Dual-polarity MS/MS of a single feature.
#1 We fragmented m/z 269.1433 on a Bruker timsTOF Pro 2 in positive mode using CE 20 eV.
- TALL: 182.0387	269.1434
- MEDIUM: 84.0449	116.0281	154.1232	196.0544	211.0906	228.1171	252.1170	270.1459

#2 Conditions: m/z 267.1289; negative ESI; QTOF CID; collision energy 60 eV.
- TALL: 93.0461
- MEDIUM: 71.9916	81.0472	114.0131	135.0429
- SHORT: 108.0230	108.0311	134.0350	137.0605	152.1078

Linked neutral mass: 268.1360 from 269.1433 as [M+H]+, 268.1362 from 267.1289 as [M-H]-
{"formula": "C12H20N4OS", "fragments": "from the [M-H]- precursor, 114.0131 C3H4N3S-, 93.0461 C5H5N2-, 81.0472 C4H5N2-", "smiles": "Cc1nsc(NC2CCC(=O)NC2C(C)(C)C)n1", "name": "(5R,6S)-6-tert-butyl-5-[(3-methyl-1,2,4-thiadiazol-5-yl)amino]piperidin-2-one"}
